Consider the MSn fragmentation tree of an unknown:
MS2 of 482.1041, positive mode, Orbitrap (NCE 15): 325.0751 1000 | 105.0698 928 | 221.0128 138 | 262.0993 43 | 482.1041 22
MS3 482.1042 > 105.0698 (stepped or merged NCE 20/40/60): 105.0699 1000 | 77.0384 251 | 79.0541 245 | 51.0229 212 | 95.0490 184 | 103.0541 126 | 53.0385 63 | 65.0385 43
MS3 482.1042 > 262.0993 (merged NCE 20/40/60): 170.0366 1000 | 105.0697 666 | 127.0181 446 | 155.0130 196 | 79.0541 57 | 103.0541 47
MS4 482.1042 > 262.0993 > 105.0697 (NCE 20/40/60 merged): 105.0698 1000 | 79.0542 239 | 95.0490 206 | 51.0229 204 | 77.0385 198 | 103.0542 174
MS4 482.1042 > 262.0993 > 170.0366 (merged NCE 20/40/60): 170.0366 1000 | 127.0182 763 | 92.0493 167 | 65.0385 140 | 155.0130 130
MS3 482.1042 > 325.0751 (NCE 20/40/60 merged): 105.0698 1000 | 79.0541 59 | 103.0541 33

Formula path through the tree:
C23H21ClN5O3S+ -(C15H12ClN5O3S)-> C8H9+
C23H21ClN5O3S+ -(C7H8ClNO)-> C16H13N4O2S+
Adduct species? [M+H]+. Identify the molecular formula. C23H20ClN5O3S. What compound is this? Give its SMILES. COc1ccc(NC(=O)CSc2nc3nccnc3c(=O)n2Cc2ccc(C)cc2)cc1Cl.
